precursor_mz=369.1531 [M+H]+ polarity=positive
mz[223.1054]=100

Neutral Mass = 368.1460
Candidate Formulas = C17H19F3N4O2 (-0.5 ppm), C11H21FN6O7 (+0.7 ppm), C22H22ClFN2 (+0.7 ppm), C8H21F4N8O2P (-0.8 ppm), C16H26F2O5S (-2.9 ppm); 45 CHNOPSFCl formulas within 5 ppm
Formula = C17H19F3N4O2
Fragments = 223.1054 C9H14F3N2O+
Smiles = O=C(CN1CCCCC1c1nc(-c2ccccc2)no1)NCC(F)(F)F
Instrument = Orbitrap ID-X
Collision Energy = NCE 20%
